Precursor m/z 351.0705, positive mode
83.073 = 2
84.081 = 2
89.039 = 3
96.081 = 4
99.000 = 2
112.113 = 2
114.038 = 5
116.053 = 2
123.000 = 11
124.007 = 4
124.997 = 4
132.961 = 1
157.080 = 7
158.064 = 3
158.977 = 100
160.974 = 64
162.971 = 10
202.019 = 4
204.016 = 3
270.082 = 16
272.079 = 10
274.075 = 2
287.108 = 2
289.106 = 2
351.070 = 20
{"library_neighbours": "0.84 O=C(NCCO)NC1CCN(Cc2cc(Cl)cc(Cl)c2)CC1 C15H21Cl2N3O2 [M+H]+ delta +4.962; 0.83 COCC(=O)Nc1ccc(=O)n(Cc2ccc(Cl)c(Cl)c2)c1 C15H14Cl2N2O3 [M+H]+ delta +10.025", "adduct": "[M+H]+", "formula": "C14H20Cl2N2O2S", "fragments": "158.977 C7H5Cl2+; 158.064 C7H12NOS+; 157.080 C7H13N2S+; 124.007 C7H5Cl+; 123.000 C7H4Cl+; 114.038 C5H8NS+; 96.081 C6H10N+", "smiles": "CC(N)C1CCCN(S(=O)(=O)Cc2ccc(Cl)c(Cl)c2)C1", "instrument": "Bruker timsTOF Pro 2", "collision_energy": "stepped 20/40/60 eV", "ccs": "178.9"}
